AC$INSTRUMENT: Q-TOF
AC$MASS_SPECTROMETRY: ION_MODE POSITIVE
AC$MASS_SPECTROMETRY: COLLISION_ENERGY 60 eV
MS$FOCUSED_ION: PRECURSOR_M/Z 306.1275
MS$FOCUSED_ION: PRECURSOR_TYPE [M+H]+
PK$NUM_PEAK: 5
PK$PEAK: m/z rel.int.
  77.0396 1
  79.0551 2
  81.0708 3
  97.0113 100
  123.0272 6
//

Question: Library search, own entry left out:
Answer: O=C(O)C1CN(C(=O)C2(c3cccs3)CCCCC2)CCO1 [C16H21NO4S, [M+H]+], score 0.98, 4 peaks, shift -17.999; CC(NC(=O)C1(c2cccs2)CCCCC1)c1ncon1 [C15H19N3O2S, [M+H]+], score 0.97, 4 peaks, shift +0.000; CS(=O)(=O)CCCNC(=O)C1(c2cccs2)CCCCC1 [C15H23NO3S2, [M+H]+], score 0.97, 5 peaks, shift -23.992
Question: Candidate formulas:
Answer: C15H16F5N (-0.2 ppm), C7H21ClFN7OS (+0.5 ppm), C15H19N3O2S (+1.4 ppm); 39 CHNOPSFCl formulas within 10 ppm
Question: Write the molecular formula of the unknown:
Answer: C15H19N3O2S
Question: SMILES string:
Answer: CN(Cc1ncon1)C(=O)C1(c2cccs2)CCCCC1
